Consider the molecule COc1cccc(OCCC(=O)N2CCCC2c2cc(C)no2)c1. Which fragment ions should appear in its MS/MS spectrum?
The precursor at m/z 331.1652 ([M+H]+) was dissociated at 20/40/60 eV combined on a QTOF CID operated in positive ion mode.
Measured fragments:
207.114/100 C11H15N2O2+,153.103/86 C8H13N2O+,179.073/55,331.166/41 C18H23N2O4+,82.029/34 C4H4NO+,70.065/21 C4H8N+,125.060/20 C7H9O2+,137.060/17 C8H9O2+
